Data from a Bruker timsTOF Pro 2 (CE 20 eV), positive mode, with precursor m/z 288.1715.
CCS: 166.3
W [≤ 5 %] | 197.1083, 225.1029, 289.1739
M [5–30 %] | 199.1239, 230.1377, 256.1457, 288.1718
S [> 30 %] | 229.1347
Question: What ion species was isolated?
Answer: [M+H]+
Question: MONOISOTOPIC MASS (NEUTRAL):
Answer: 287.1634
Question: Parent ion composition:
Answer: C16H22N3O2+
Question: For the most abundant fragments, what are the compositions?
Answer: 256.1457 C15H18N3O+; 229.1347 C14H17N2O+; 199.1239 C13H15N2+
Question: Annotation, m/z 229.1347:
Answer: C14H17N2O+
Question: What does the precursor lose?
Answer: CH4O (methanol) to 256.1457
Question: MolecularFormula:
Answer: C16H21N3O2
Question: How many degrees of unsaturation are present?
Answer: 8
Question: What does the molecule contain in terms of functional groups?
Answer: amide; methoxy; tertiary amine; nitrile; benzene ring; pyrrolidine
Question: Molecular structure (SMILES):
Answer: N(C)C(=O)C1(COC)CCCN1Cc1ccccc1C#N
Question: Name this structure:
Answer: 1-[(2-cyanophenyl)methyl]-2-(methoxymethyl)-N-methylpyrrolidine-2-carboxamide
